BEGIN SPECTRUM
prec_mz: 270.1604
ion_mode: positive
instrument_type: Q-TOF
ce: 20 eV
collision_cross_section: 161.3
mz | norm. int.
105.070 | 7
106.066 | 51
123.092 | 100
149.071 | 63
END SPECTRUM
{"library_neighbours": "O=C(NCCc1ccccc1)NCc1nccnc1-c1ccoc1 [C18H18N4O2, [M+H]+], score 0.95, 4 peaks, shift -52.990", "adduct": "[M+H]+", "formula": "C16H19N3O", "fragments": "149.071 C8H9N2O+; 123.092 C7H11N2+; 106.066 C7H8N+", "smiles": "CC(NC(=O)NC(C)c1ccccn1)c1ccccc1"}
